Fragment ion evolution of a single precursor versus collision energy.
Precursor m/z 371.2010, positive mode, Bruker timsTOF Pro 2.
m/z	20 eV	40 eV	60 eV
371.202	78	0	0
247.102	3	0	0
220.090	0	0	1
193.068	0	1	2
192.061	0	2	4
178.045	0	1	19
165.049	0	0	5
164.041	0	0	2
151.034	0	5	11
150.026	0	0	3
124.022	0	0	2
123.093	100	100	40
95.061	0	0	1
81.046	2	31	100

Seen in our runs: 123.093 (C7H11N2+) tops the low-energy scan, 81.046 (C4H5N2+) tops the high-energy scan.
1. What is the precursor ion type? [M+H]+
2. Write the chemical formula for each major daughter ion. 178.045 C8H8N3S+; 151.034 C7H7N2S+; 123.093 C7H11N2+; 81.046 C4H5N2+
3. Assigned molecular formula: C19H26N6S
4. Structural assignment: CCCn1cc(CN2CCCN(c3ncnc4scc(C)c34)CC2)cn1
